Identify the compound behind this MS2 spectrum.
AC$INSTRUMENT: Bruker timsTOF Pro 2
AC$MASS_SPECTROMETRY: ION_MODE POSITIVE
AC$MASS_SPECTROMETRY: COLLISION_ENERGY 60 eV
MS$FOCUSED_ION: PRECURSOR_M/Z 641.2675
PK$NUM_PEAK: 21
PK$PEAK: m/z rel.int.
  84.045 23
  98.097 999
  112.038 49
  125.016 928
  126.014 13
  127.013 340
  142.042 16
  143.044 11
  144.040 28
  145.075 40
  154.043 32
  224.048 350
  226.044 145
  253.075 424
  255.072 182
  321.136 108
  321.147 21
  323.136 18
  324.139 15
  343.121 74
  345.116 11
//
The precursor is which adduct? [2M+H]+
Give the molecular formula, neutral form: C17H21ClN2O2
Structure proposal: O=C(NCc1ccccc1Cl)C1CC(=O)N(C2CCCC2)C1
